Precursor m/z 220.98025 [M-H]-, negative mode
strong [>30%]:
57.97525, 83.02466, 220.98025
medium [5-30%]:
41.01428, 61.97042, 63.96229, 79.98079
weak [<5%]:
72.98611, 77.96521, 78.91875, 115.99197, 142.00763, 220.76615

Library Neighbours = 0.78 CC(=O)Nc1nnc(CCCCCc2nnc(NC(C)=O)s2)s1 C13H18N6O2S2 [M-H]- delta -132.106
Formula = C4H6N4O3S2
Precursor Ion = C4H5N4O3S2-
Smiles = CC(=O)Nc1nnc(S(N)(=O)=O)s1
Name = acetazolamide
Instrument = Orbitrap ID-X, MSn scans merged into one pseudo-MS2
Collision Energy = NCE 20/30/40/60 merged
